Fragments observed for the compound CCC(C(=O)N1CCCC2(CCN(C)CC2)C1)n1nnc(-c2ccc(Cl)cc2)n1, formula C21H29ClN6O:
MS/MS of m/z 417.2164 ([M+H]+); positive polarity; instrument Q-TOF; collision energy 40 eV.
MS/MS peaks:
>30%: m/z 138.128 [C9H16N+]; 237.197 [C14H25N2O+]; 389.212
5-30%: m/z 110.097 [C7H12N+]; 152.144 [C10H18N+]; 158.073; 167.155 [C10H19N2+]; 168.162 [C10H20N2+]; 169.171 [C10H21N2+]; 194.169 [C13H22O+]; 221.049; 223.181 [C13H23N2O+]; 361.206
<5%: m/z 122.097 [C8H12N+]; 136.113 [C9H14N+]; 150.128 [C10H16N+]; 165.152 [C11H19N+]; 167.131; 236.213
CCS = 209.2
